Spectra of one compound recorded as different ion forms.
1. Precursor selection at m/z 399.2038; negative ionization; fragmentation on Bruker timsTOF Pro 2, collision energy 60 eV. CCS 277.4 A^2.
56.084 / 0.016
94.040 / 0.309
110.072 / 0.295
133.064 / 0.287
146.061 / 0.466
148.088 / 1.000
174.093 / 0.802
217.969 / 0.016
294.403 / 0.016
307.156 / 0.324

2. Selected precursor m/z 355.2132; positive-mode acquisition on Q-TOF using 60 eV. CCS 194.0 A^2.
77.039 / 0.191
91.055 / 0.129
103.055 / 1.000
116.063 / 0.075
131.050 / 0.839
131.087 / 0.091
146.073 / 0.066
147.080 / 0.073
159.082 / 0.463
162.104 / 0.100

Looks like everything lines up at 354.2056 from 399.2038 as [M+HCOO]-; 354.2059 from 355.2132 as [M+H]+ neutral.
Question: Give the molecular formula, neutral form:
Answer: C20H26N4O2
Question: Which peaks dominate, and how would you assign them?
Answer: from the [M+H]+ precursor, 159.082 C11H11O+; 131.050 C9H7O+; 103.055 C8H7+; 91.055 C7H7+; 77.039 C6H5+
Question: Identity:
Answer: 3-cyclobutyl-N-{[(1R,2R,4S)-2-hydroxy-4-(4-methyl-4H-1,2,4-triazol-3-yl)cyclopentyl]methyl}benzamide
Question: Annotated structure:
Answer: Cn1cnnc1C1CC(O)C(CNC(=O)c2cccc(C3CCC3)c2)C1
